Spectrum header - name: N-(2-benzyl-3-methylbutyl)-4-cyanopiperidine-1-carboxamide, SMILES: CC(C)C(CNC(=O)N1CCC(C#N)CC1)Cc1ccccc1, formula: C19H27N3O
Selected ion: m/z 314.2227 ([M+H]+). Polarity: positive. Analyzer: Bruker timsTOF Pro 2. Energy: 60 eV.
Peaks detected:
m/e:
65.040; 67.055; 68.051; 77.040; 78.035; 79.055; 82.066; 84.082; 91.055; 93.058; 94.066; 103.055; 105.070; 111.092; 137.071
Relative intensity:
6; 14; 3; 14; 3; 4; 4; 6; 100; 10; 47; 3; 13; 14; 4
assignment:
C5H5+; C5H7+; C4H6N+; C6H5+; C5H4N+; C6H7+; C5H8N+; C5H10N+; C7H7+; C6H7N+; C6H8N+; C8H7+; C8H9+; C6H11N2+; C7H9N2O+
Ion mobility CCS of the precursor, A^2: 177.4
